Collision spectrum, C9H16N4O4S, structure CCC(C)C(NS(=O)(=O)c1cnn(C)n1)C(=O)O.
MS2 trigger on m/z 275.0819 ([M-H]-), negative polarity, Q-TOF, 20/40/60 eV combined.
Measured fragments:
[77.9658,3]; [79.9818,24]; [82.0418,22]; [146.0028,80]; [161.0139,100]; [275.0824,83]
